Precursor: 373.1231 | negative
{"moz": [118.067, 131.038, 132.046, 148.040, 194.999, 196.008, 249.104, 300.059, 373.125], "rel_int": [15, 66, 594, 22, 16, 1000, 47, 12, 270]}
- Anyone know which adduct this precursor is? [M-H]-
- Candidate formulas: C19H22N2O4S (+0.9 ppm), C20H15FN6O (+3.3 ppm), C16H26N2O4S2 (-8.1 ppm); 115 CHNOPSFCl formulas within 10 ppm
- Neutral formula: C19H22N2O4S
- What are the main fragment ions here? 196.008 C8H6NO3S-, 132.046 C8H6NO-, 131.038 C8H5NO-
- SMILES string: Cc1c(COC(C)C)cccc1NS(=O)(=O)c1ccc2c(c1)CC(=O)N2
- Name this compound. N-{2-methyl-3-[(propan-2-yloxy)methyl]phenyl}-2-oxo-2,3-dihydro-1H-indole-5-sulfonamide
- Which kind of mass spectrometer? Bruker timsTOF Pro 2
- CE: 40 eV
- Collision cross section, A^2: 191.6
